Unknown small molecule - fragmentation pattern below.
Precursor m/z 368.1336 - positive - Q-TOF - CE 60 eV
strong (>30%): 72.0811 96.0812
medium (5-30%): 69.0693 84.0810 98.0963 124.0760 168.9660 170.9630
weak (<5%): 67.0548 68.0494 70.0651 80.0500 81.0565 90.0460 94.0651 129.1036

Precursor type [M+H]+; M(neutral) = 368.1336 - 1.0073 = 367.1263 Da.
Elemental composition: C17H26BrN3O, +1.1 ppm, RDBE 6.
Peak-by-peak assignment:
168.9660 C7H6Br+, loss of C10H21N3O
124.0760 C7H10NO+, loss of C10H17BrN2
98.0963 C6H12N+, loss of C11H15BrN2O
96.0812 C6H10N+, loss of C11H17BrN2O
84.0810 C5H10N+, loss of C12H17BrN2O; tetrahydropyridinium (piperidine type)
72.0811 C4H10N+, loss of C13H17BrN2O
69.0693 C5H9+, loss of C12H18BrN3O
The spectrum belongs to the C17H26BrN3O compound c1ccc(CNC2CCN(CC(=O)NCCC)CC2)c(Br)c1.
